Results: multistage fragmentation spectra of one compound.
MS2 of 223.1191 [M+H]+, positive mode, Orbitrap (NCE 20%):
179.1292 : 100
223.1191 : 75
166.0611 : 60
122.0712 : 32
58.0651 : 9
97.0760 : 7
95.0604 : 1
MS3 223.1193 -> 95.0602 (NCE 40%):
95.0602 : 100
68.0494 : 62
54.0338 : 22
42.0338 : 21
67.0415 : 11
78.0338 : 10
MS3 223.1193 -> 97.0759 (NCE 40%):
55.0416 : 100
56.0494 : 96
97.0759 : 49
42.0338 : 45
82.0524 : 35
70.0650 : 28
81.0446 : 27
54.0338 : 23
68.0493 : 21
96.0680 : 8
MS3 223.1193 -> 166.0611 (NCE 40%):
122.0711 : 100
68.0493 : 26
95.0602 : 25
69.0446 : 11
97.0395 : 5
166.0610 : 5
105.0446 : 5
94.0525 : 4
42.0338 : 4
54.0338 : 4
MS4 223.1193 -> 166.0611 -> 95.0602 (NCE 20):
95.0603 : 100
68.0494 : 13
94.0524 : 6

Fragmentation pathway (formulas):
C10H15N4O2+ -(C5H6N2O2)-> C5H9N2+
C10H15N4O2+ -(C3H7N)-> C7H8N3O2+
{"formula": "C10H14N4O2", "smiles": "CN1CCN(c2cnc(C(=O)O)cn2)CC1"}
